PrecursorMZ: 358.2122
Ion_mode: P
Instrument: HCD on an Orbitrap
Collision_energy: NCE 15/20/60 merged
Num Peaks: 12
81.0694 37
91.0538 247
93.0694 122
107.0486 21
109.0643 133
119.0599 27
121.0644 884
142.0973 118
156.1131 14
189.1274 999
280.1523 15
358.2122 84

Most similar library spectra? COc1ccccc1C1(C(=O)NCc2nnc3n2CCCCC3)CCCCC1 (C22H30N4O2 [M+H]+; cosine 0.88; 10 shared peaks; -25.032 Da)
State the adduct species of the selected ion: [M+H]+
Formula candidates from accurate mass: C20H27N3O3 (-0.9 ppm), C14H28N7O2P (+2.0 ppm), C13H27N9OS (-2.8 ppm), C13H33ClN5O2P (-3.1 ppm), C13H24FN9O2 (+3.4 ppm); 19 CHNOPSFCl formulas within 5 ppm
Formula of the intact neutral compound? C20H27N3O3
Connectivity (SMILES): COc1ccccc1C1(C(=O)N2CCN3C(=O)NCC3C2)CCCCC1
